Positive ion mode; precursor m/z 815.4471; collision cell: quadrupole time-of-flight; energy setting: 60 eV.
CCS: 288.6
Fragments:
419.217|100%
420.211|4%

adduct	[2M+Na]+
formula	C21H28N6O2
